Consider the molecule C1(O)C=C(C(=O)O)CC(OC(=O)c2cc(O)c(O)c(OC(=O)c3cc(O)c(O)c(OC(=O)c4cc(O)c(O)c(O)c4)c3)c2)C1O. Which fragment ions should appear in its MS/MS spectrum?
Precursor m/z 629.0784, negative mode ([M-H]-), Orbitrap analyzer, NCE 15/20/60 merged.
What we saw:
Mz 93.0344 Int 3 (C6H5O-), Mz 111.0450 Int 2 (C6H7O2-), Mz 125.0243 Int 41 (C6H5O3-), Mz 169.0141 Int 100 (C7H5O5-), Mz 173.0455 Int 3 (C7H9O5-), Mz 325.0545 Int 51, Mz 477.0651 Int 23 (C21H17O13-)
